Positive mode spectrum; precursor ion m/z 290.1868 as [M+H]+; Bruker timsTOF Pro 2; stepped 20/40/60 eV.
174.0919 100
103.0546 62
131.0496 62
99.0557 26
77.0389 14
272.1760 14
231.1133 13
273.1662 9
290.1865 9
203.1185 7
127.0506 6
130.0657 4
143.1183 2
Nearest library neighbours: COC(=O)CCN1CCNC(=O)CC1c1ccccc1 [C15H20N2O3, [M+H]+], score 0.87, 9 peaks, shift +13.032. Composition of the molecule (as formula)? C16H23N3O2. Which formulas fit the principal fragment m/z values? 272.1760 C16H22N3O+, 231.1133 C13H15N2O2+, 203.1185 C12H15N2O+, 174.0919 C11H12NO+, 131.0496 C9H7O+, 103.0546 C8H7+, 99.0557 C4H7N2O+, 77.0389 C6H5+. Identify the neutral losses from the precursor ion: H2O (water) to 272.1760. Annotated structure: CCCNC(=O)CN1CCNC(=O)CC1c1ccccc1.
